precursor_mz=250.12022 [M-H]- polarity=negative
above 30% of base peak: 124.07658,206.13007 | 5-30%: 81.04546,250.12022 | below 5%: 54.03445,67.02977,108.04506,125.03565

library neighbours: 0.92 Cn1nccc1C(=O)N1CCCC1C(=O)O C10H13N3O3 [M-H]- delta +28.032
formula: C12H17N3O3
fragments: 206.13007 C11H16N3O-; 124.07658 C7H10NO-; 81.04546 C4H5N2-
groups: carboxylic acid; amide; piperidine; pyrazole
smiles: CC1CCN(C(=O)c2c(C(=O)O)cnn2C)CC1
instrument: Orbitrap ID-X
collision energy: NCE 20%
